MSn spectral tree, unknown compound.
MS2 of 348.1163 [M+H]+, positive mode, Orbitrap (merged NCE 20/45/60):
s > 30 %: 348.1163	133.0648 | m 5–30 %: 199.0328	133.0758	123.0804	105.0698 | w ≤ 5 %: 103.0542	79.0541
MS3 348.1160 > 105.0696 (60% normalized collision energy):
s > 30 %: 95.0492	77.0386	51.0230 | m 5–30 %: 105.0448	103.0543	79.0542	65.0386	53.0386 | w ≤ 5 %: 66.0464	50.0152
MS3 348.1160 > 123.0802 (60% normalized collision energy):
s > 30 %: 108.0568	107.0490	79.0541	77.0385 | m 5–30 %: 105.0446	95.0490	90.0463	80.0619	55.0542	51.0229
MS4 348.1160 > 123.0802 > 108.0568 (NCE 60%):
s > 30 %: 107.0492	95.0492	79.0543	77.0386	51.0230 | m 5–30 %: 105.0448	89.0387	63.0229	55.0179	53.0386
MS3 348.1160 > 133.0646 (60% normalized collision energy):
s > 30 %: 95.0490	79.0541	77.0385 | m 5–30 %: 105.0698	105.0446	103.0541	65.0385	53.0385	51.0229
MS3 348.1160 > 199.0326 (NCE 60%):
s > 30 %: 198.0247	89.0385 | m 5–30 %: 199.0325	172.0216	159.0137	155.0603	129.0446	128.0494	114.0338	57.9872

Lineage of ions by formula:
C20H18N3OS+ -(C12H9N3OS)-> C8H9+
C20H18N3OS+ -(C11H9N3S)-> C9H9O+
C20H18N3OS+ -(C9H11NO)-> C11H7N2S+
FORMULA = C20H17N3OS
SMILES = Cc1ccc(C(=O)Nc2cccc(-c3cn4ccsc4n3)c2)cc1C
